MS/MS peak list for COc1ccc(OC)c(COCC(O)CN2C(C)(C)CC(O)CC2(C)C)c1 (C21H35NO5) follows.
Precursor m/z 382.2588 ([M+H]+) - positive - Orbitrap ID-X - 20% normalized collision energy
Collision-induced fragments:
m/z | int
151.075 | 45
242.137 | 4
282.170 | 17
382.259 | 100
